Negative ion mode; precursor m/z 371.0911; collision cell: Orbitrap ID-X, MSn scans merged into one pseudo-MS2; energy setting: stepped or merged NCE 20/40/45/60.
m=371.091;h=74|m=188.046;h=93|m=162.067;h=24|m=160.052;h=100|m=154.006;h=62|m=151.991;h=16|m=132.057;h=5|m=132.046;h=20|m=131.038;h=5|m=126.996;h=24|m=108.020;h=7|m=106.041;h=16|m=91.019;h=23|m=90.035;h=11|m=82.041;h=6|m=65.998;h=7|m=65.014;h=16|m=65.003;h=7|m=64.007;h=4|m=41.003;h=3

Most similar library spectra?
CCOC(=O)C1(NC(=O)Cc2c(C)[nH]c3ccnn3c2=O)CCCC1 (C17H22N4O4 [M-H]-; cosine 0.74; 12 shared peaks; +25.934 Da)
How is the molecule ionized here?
[M-H]-
Formula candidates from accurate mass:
C18H17ClN4O3 (-1.5 ppm), C10H19Cl2FN8O2 (-2.2 ppm), C19H20N2O2S2 (+4.7 ppm); 69 CHNOPSFCl formulas within 5 ppm
Neutral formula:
C18H17ClN4O3
Determine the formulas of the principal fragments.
188.046 C9H6N3O2-; 162.067 C8H8N3O-; 160.052 C8H6N3O-; 154.006 C7H5ClNO-; 151.991 C7H3ClNO-; 132.046 C8H6NO-; 126.996 C6H4ClO-; 91.019 C6H3O-
Best-matching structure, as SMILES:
Cc1nc2cc[nH]n2c(=O)c1CC(=O)NC1CCOc2c(Cl)cccc21
